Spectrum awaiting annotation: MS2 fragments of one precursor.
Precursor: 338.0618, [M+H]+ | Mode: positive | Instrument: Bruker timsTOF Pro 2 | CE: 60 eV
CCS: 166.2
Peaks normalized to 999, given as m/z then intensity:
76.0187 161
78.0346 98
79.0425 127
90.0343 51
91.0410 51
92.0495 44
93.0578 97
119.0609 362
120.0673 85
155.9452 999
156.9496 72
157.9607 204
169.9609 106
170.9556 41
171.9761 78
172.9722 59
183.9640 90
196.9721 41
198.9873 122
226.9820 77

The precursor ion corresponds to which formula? C13H17BrN5O+. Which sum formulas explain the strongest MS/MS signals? 198.9873 C7H8BrN2+; 169.9609 C6H5BrN+; 157.9607 C5H5BrN+; 155.9452 C5H3BrN+; 119.0609 C7H7N2+. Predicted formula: C13H16BrN5O. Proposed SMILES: CN(C)c1ncc(Br)cc1C(=O)N(C)c1cnn(C)c1.
